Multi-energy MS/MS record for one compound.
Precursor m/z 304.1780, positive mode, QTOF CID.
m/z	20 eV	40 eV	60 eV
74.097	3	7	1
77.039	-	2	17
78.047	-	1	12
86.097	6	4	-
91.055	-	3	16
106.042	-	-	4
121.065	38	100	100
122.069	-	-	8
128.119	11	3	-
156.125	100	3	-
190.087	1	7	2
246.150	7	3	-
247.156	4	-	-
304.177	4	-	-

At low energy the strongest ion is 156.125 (C6H14N5+), but at high energy 121.065 (C8H9O+) outgrows it.
Adduct	[M+H]+
Fragments	156.125 C6H14N5+; 121.065 C8H9O+; 91.055 C7H7+; 78.047 C6H6+; 77.039 C6H5+
Formula	C15H21N5O2
Smiles	COc1ccc(CC(=O)N(Cc2nnn[nH]2)CC(C)C)cc1
Name	2-(4-methoxyphenyl)-N-(2-methylpropyl)-N-[(1H-1,2,3,4-tetrazol-5-yl)methyl]acetamide
